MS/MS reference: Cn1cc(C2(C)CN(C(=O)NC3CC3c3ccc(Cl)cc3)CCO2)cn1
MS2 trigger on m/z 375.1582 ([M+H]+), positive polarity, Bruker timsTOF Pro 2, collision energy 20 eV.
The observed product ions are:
	375.1592 (rel. int. 590) C19H24ClN4O2+
	249.0794 (rel. int. 110) C13H14ClN2O+
	208.1088 (rel. int. 999) C10H14N3O2+
	190.0980 (rel. int. 102) C10H12N3O+
	182.1295 (rel. int. 940) C9H16N3O+
	168.0580 (rel. int. 188) C9H11ClN+
	151.0315 (rel. int. 105) C9H8Cl+
	109.0764 (rel. int. 117) C6H9N2+
Ion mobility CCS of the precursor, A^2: 193.3
